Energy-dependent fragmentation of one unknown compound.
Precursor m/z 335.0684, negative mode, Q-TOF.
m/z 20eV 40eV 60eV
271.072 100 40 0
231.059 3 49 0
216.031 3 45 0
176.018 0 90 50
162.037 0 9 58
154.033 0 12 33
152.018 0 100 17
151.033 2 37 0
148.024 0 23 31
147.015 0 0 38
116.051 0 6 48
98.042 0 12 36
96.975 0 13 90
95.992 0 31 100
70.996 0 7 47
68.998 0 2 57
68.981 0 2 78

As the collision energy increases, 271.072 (C12H13F2N2OS-) gives way to 95.992 (C4H2NS-) as the dominant ion.
- Give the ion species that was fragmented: [M-H]-
- Peak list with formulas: 271.072 C12H13F2N2OS-; 231.059 C12H11N2OS-; 162.037 C6H6F2NO2-; 152.018 C7H6NOS-; 151.033 C7H7N2S-; 95.992 C4H2NS-; 68.998 C3HO2-; 68.981 C3HS-
- Which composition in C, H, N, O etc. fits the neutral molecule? C13H15F3N2O3S
- Output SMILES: c1(CC(=O)N2CCC(C(=O)O)(C(F)(F)F)C2)csc(CC)n1
